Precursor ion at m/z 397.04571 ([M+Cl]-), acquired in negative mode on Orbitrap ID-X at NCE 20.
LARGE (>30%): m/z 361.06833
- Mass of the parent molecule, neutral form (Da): 362.0759
- Formula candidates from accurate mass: C17H18N2O3S2 (+1.2 ppm), C10H16ClN8O3P (-2.3 ppm), C15H20FO5PS (+2.8 ppm), C12H18F4N2O2S2 (+4.8 ppm); 70 CHNOPSFCl formulas within 5 ppm
- What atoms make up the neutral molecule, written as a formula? C17H18N2O3S2
- Can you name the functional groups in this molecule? sulfone, methoxy, benzene ring, thiazole
- Any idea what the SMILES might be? COc1ccc(CCNc2nc3c(S(C)(=O)=O)cccc3s2)cc1
